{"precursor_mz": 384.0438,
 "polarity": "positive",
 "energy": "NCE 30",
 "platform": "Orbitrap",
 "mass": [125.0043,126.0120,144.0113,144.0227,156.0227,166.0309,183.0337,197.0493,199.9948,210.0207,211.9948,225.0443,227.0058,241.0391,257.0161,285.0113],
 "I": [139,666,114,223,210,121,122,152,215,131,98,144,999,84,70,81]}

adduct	[M+H]+
formula	C13H13N5O5S2
groups	carboxylic acid, amide, lactam, aniline nitrogen, thioether, thiazole
smiles	O(C)N=C(C(=O)NC1C(=O)N2C(C(=O)O)=CCSC12)c1csc(N)n1
name	ceftizoxime
